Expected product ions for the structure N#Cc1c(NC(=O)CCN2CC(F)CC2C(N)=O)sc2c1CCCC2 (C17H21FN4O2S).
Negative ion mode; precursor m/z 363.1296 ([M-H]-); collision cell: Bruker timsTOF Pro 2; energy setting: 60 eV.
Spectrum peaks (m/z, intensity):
strong (>30%): 150.0385 [C8H8NS-]
medium (5-30%): 122.0071 [C6H4NS-] 106.0661 149.0307
weak (<5%): 176.0409 [C9H8N2S-] 85.0121
Collision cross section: 186.7
